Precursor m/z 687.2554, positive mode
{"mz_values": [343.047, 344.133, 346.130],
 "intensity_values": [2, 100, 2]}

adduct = [2M+H]+
neutral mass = 343.1242
formula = C19H21NO3S
instrument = Bruker timsTOF Pro 2
collision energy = 20 eV
ccs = 245.0
